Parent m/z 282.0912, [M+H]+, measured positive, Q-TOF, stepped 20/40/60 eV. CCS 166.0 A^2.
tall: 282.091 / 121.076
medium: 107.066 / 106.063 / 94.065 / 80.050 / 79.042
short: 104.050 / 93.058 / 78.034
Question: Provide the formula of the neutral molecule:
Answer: C12H15N3O3S
Question: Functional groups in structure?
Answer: sulfonamide, pyridine
Question: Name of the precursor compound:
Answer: 3,5-dimethyl-N-[1-(pyridin-4-yl)ethyl]-1,2-oxazole-4-sulfonamide
Question: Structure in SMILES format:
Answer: Cc1noc(C)c1S(=O)(=O)NC(C)c1ccncc1
